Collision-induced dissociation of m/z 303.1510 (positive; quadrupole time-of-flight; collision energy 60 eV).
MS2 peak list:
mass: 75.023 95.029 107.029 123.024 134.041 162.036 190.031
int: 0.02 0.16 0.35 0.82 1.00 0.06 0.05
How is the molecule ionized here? [M+H]+
Elemental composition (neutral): C17H19FN2O2
Functional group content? amide; benzene ring; pyrrolidine; aryl fluoride
Output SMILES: CC1CN(C(=O)c2ncoc2-c2ccccc2F)C(C)C1C
